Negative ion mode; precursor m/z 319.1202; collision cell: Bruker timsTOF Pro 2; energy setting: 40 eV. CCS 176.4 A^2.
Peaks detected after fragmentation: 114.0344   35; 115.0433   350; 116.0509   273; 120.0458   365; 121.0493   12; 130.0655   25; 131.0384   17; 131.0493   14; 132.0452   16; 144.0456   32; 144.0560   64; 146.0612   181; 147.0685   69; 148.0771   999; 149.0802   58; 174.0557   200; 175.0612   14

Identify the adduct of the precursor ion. [M-H]-
Computed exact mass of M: 320.1273
Q: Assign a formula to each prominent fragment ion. 148.0771 C9H10NO-; 120.0458 C7H6NO-; 115.0433 C8H5N-
Formula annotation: C18H16N4O2
What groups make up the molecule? amide; phenol; benzene ring
Can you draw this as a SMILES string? c1(C(=O)N2CCCc3cccc(O)c32)ccc(-n2ccnn2)cc1
